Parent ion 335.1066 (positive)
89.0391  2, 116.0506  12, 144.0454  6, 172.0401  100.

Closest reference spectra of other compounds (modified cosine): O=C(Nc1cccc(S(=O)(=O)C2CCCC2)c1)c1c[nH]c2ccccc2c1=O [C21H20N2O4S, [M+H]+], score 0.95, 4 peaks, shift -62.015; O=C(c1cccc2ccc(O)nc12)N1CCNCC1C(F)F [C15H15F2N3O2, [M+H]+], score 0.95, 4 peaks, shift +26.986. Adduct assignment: [M+H]+. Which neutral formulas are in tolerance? C16H18N2O4S (+1.8 ppm), C18H20Cl2N2 (-3.1 ppm), C15H23ClO4S (-3.7 ppm), C19H14F4O (+3.7 ppm), C12H14N8O2S (+9.8 ppm); 88 CHNOPSFCl formulas within 10 ppm. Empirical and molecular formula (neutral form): C16H18N2O4S. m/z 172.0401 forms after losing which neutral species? C6H13NO2S. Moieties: amide, sulfone, benzene ring, pyridine. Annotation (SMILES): CC1CN(C(=O)c2cccc3ccc(O)nc23)CCS(=O)(=O)C1. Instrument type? Bruker timsTOF Pro 2. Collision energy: 40 eV. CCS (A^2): 168.1.
